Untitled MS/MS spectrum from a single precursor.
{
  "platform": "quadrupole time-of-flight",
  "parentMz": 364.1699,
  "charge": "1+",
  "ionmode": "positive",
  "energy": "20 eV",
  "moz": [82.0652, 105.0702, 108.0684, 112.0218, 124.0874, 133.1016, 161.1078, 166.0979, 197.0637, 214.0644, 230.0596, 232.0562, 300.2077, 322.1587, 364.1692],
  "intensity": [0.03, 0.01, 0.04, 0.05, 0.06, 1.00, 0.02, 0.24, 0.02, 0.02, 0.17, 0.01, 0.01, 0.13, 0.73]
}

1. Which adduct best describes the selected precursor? [M+H]+
2. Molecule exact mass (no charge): 363.1617
3. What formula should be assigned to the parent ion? C18H26N3O3S+
4. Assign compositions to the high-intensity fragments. 322.1587 C16H24N3O2S+, 230.0596 C8H12N3O3S+, 166.0979 C8H12N3O+, 133.1016 C10H13+, 124.0874 C6H10N3+
5. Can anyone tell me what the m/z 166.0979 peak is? C8H12N3O+
6. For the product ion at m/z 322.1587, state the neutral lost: C2H2O
7. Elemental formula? C18H25N3O3S
8. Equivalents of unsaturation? 8
9. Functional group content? sulfonamide; benzene ring; piperidine
10. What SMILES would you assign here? C1CC(c2noc(C)n2)CCN1S(=O)(=O)c1c(C)c(C)cc(C)c1C
